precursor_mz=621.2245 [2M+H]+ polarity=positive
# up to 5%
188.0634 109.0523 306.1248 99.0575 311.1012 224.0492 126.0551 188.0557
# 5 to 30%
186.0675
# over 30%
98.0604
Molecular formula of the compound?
C15H19ClN2O3
What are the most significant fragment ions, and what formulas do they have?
186.0675 C9H13ClNO+; 98.0604 C5H8NO+
Deduced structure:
CC(C)Oc1ccc(NC(=O)C2CCCC(=O)N2)c(Cl)c1
Instrument:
Bruker timsTOF Pro 2
Collision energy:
60 eV
CCS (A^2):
240.6
